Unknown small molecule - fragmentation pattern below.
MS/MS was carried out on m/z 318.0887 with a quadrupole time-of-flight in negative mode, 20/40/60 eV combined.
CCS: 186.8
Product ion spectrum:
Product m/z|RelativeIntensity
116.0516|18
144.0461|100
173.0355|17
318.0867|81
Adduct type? [M-H]-
Major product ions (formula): 173.0355 C9H5N2O2-, 144.0461 C9H6NO-, 116.0516 C8H6N-
Identify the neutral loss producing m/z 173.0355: C9H7NO
Q: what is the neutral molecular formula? C18H13N3O3
Double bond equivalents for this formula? 14
Proposed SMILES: c1cc(NC(=O)c2cc(=O)[nH]c3ccccc23)cc2nc(C)oc12
